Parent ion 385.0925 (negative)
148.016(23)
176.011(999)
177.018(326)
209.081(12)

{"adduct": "[M-H]-", "formula": "C20H18O8", "class": "Coumarinolignans", "smiles": "COc1cc(C2Oc3cc4oc(=O)ccc4cc3OC2CO)cc(OC)c1O", "name": "Moluccanin", "reported_from": "Aleurites moluccanus", "instrument": "Orbitrap ID-X", "collision_energy": "NCE 30"}
